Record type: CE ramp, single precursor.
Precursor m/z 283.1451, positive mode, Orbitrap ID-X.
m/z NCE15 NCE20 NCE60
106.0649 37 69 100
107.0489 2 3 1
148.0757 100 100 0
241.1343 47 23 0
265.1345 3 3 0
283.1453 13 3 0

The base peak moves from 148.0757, C9H10NO+, at the lowest energy to 106.0649, C7H8N+, at the highest.
Question: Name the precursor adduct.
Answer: [M+H]+
Question: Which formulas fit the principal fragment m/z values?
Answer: 241.1343 C15H17N2O+, 148.0757 C9H10NO+, 106.0649 C7H8N+
Question: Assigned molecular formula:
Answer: C17H18N2O2
Question: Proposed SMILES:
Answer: N(C(C)=O)c1ccc(Cc2ccc(NC(C)=O)cc2)cc1
